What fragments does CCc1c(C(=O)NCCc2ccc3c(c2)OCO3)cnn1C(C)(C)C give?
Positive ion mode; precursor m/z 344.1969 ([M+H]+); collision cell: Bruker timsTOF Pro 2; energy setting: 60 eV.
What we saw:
* 91.055=100 [C7H7+]
* 123.056=94 [C6H7N2O+]
* 119.049=47 [C8H7O+]
* 95.060=30 [C5H7N2+]
* 149.060=23 [C9H9O2+]
* 84.081=13
* 108.031=12
* 69.045=12
* 107.048=12 [C7H7O+]
* 77.038=8 [C6H5+]
* 97.077=7 [C5H9N2+]
* 68.012=4 [C3H2NO+]
Collision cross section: 184.8
